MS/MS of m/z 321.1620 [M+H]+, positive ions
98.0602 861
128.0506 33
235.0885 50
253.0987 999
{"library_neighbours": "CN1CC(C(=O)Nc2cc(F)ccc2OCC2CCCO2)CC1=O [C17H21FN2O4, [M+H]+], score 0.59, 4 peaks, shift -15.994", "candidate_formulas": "C12H24F4N2OS (+0.6 ppm), C17H21FN2O3 (+3.4 ppm), C14H22F6O (-8.6 ppm), C15H29O3PS (-8.7 ppm), C15H21ClN6 (+9.7 ppm); 36 CHNOPSFCl formulas within 10 ppm", "formula": "C17H21FN2O3", "precursor_ion": "C17H22FN2O3+", "fragments": "253.0987 C12H14FN2O3+; 235.0885 C12H12FN2O2+; 128.0506 C6H7FNO+; 98.0602 C5H8NO+", "smiles": "O=C1CCCC(C(=O)Nc2ccc(F)cc2OC2CCCC2)N1", "name": "(2R)-N-[2-(cyclopentyloxy)-4-fluorophenyl]-6-oxopiperidine-2-carboxamide", "instrument": "Bruker timsTOF Pro 2", "collision_energy": "20 eV", "ccs": "181.1"}
